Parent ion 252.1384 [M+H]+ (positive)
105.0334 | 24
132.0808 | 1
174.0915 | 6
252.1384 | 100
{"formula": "C17H17NO", "fragments": "174.0915 C11H12NO+; 105.0334 C7H5O+", "groups": "ketone, aniline nitrogen, benzene ring", "smiles": "Cc1ccc(C)c(NC=CC(=O)c2ccccc2)c1", "instrument": "Orbitrap ID-X", "collision_energy": "NCE 20%"}
